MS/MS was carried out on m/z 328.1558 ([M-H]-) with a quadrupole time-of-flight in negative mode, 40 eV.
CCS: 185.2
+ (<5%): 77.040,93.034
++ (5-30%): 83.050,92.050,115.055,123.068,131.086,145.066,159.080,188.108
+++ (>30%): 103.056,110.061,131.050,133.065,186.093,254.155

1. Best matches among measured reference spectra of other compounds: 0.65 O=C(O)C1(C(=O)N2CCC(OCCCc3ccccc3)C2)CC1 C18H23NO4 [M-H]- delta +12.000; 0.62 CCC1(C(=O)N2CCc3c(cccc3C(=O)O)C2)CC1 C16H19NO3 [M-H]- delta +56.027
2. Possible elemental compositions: C10H25FN5O4P (+0.8 ppm), C19H23NO4 (+1.1 ppm), C13H25F2NO6 (-5.8 ppm), C14H21F2N5O2 (-9.9 ppm); 37 CHNOPSFCl formulas within 10 ppm
3. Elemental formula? C19H23NO4
4. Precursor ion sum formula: C19H22NO4-
5. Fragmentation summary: 254.155 C17H20NO-; 186.093 C12H12NO-; 133.065 C9H9O-; 131.050 C9H7O-; 110.061 C6H8NO-
6. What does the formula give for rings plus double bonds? 9
7. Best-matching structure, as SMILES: Cc1cc(CN2CCC(c3ccccc3)C(CO)C2)oc1C(=O)O
